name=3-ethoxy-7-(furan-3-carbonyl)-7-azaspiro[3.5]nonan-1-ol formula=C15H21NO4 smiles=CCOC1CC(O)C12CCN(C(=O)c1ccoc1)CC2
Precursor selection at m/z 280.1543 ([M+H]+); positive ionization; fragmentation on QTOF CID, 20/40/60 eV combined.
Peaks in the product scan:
mass	Abund
93.071	21
95.013	999
105.070	23
122.097	42
216.103	57
234.113	65
280.155	397
